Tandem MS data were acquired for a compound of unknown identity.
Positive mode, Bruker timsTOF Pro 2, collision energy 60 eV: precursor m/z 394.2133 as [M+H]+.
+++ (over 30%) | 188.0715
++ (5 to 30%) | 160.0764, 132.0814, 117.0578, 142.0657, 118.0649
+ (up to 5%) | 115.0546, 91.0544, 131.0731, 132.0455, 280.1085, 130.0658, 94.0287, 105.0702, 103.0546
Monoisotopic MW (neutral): 393.2052
Give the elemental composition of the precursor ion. C23H28N3O3+
For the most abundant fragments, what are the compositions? 188.0715 C11H10NO2+; 160.0764 C10H10NO+; 142.0657 C10H8N+; 132.0814 C9H10N+; 117.0578 C8H7N+
Calculated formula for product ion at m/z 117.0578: C8H7N+
The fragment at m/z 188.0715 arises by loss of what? C12H18N2O
Indicative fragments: 91.0544 = benzyl/tropylium
Formula: C23H27N3O3
Total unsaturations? 12
Notes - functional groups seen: amide; lactam; benzene ring; pyridine
What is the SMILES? c1(C(=O)Nc2ncccc2OCC2CCCCC2)ccc2c(c1)CCC(=O)N2C
